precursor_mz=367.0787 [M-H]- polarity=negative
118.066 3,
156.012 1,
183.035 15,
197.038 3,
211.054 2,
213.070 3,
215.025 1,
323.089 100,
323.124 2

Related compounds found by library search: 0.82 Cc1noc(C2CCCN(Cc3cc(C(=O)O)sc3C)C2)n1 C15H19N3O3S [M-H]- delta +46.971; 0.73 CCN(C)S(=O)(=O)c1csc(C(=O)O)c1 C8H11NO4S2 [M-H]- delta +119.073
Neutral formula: C16H20N2O4S2
Identify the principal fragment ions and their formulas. 323.089 C15H19N2O2S2-; 183.035 C8H9NO2S-
Substructure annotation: carboxylic acid; tertiary amine; sulfonamide; benzene ring; thiophene
Compound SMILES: Cc1sc(C(=O)O)cc1CN(C)C(C)c1ccc(S(N)(=O)=O)cc1
Which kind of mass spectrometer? Orbitrap ID-X
CE: NCE 30
